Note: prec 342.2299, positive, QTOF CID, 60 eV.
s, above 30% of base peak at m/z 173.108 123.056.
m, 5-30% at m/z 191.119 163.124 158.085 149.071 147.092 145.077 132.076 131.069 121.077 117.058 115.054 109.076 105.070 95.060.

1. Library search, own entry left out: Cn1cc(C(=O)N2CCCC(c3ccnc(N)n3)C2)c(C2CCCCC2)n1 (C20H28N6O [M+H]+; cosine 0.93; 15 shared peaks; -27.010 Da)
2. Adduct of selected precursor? [M+H]+
3. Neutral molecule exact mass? 341.2216
4. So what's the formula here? C19H27N5O
5. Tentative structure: Cn1cc(C(=O)N2CCCC(n3cccn3)C2)c(C2CCCCC2)n1
